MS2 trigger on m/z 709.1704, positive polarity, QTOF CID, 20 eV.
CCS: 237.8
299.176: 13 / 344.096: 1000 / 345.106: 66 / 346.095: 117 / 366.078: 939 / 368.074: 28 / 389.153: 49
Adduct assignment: [2M+Na]+. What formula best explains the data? C15H18FNO5S.
